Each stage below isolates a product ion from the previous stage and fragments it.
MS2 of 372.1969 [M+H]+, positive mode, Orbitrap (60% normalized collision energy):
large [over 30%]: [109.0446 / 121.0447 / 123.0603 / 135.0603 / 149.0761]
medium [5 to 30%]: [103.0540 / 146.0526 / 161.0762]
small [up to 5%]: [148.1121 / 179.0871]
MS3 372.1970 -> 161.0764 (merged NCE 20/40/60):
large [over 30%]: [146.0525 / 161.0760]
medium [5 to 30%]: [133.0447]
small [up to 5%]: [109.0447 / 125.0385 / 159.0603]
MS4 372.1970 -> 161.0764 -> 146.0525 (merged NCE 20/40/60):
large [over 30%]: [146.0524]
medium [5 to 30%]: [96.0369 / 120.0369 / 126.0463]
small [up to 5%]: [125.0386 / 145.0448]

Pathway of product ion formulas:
C22H27FNO3+ -(C11H17NO3)-> C11H10F+ -(CH3)-> C10H7F+
Q: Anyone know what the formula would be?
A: C22H26FNO3
Q: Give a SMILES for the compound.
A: Cc1cc(C)cc(C(O)CNC(=O)C2(c3ccc(F)cc3)CCOCC2)c1
